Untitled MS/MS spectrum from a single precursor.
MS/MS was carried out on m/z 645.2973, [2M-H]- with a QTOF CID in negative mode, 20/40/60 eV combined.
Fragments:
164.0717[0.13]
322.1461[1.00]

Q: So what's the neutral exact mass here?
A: 323.1521
Q: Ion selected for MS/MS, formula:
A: C40H41N2O6-
Q: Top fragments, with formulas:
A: 322.1461 C20H20NO3-, 164.0717 C9H10NO2-
Q: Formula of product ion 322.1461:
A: C20H20NO3-
Q: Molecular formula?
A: C20H21NO3
Q: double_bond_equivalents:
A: 11
Q: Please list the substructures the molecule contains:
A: carboxylic acid, amide, benzene ring
Q: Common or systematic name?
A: 3-phenyl-3-[(1,2,3,4-tetrahydronaphthalen-1-yl)formamido]propanoic acid
Q: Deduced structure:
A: O=C(O)CC(NC(=O)C1CCCc2ccccc21)c1ccccc1
